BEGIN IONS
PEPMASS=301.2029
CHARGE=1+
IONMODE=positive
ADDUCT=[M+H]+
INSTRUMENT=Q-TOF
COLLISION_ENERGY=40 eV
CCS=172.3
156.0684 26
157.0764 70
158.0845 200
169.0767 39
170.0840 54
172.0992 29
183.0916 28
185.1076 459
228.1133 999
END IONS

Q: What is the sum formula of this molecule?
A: C17H24N4O
Q: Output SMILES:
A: C1CC(c2nc3ccccc3[nH]2)CCN1C(=O)N(C)C(C)C
